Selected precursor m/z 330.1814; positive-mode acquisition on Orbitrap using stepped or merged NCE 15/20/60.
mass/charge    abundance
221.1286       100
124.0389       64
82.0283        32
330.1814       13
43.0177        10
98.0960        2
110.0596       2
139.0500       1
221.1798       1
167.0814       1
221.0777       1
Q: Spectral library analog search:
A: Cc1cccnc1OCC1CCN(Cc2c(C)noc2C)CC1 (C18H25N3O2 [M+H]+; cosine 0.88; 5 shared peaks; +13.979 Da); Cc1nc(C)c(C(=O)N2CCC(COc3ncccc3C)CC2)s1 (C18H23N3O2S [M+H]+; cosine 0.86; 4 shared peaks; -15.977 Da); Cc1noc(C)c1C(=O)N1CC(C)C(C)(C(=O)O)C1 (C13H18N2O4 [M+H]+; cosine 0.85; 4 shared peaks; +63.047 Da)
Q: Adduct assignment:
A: [M+H]+
Q: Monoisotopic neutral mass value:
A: 329.1739
Q: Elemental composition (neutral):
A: C18H23N3O3
Q: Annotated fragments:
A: 221.1286 C12H17N2O2+, 124.0389 C6H6NO2+, 82.0283 C4H4NO+, 43.0177 C2H3O+
Q: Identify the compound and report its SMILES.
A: Cc1cc(OCC2CCCN(C(=O)c3c(C)noc3C)C2)ccn1
